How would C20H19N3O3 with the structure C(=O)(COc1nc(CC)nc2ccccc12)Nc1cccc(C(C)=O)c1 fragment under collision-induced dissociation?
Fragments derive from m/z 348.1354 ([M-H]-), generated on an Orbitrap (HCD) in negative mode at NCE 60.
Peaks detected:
mz = [213.0659, 185.0710, 134.0603, 173.0711, 198.0425, 171.0555, 187.0863, 41.0028]
rel = [100, 57, 45, 34, 7, 3, 2, 2]
ann = ["C12H9N2O2-", "C11H9N2O-", "C8H8NO-", "C10H9N2O-", "C11H6N2O2-", "C10H7N2O-", "C11H11N2O-", "C2HO-"]
